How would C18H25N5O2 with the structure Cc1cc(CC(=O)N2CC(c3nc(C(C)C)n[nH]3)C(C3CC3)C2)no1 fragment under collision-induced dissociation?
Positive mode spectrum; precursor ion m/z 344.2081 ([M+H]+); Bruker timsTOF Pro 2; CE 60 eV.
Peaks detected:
Product m/z: 112.087; 124.040; 138.103; 150.103; 162.103; 176.119; 192.150
INTENSITY: 52; 46; 54; 92; 50; 45; 100
